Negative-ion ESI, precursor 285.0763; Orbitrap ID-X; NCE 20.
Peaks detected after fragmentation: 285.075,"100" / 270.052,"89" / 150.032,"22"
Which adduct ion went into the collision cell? [M-H]-
Which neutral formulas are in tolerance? C8H18N2O7S (+0.4 ppm), C10H7FN10 (-1.2 ppm), C16H14O5 (-1.9 ppm), C7H16FN4O5P (-2.3 ppm), C9H11FN6O4 (+3.5 ppm); 21 CHNOPSFCl formulas within 5 ppm
Assigned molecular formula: C16H14O5
Biosynthetic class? Shikimates and Phenylpropanoids > Flavonoids > Chalcones
Candidate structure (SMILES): COc1c(C=CC(=O)c2ccc(O)cc2)ccc(O)c1O
What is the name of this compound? Licochalcone B
What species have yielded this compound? Glycyrrhiza inflata, Glycyrrhiza uralensis, Glycyrrhiza glabra, Glycyrrhiza aspera
